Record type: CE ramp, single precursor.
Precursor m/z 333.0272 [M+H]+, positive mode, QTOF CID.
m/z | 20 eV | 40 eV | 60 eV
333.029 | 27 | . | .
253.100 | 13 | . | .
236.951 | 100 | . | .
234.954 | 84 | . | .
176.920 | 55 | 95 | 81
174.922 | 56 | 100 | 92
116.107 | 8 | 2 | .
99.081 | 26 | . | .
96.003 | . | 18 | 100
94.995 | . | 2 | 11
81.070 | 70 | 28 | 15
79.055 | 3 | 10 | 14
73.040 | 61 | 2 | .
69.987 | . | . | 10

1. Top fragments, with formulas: 253.100 C12H17N2O2S+; 234.954 C6H8BrN2OS+; 174.922 C5H4BrS+; 99.081 C6H11O+; 96.003 C5H4S+; 94.995 C5H3S+; 81.070 C6H9+; 79.055 C6H7+
2. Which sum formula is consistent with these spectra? C12H17BrN2O2S
3. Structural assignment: CC(CO)(NC(=O)NCc1ccc(Br)s1)C1CC1
